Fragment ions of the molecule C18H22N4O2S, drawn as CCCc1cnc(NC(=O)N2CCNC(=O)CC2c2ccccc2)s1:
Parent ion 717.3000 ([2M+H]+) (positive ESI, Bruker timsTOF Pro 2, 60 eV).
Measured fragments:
86.0602 (0.15) C4H8NO+
87.0562 (0.06) C3H7N2O+
106.0643 (0.06) C7H8N+
106.0673 (0.03)
131.0501 (0.07) C9H7O+
143.0633 (0.03) C6H11N2S+
169.0437 (1.00) C7H9N2OS+
174.0922 (0.68) C11H12NO+
191.1191 (0.65) C11H15N2O+
